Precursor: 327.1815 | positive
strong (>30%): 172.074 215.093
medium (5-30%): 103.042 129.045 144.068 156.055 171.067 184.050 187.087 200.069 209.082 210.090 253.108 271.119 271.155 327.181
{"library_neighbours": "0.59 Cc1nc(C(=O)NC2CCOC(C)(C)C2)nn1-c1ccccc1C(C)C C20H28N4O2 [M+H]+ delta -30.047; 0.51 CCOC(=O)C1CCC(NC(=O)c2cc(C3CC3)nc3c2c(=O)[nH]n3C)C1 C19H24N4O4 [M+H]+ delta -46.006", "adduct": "[M+H]+", "neutral_mass": "326.1743", "formula": "C18H22N4O2", "fragments": "271.119 C14H15N4O2+, 253.108 C14H13N4O+, 215.093 C11H11N4O+", "smiles": "CCC(=O)Nc1nn(CC(C)C)c2nc3ccc(OC)cc3cc12", "instrument": "Orbitrap ID-X, MSn scans merged into one pseudo-MS2", "collision_energy": "NCE 20/40/45/60 merged"}
